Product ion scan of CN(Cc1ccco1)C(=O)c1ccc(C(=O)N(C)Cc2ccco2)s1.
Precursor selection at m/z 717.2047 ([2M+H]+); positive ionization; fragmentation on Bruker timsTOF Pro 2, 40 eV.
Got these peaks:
strong (>30%): 248.038 [C12H10NO3S+]
medium (5-30%): 81.033 [C5H5O+] 161.060
weak (<5%): 168.011 [C7H6NO2S+]
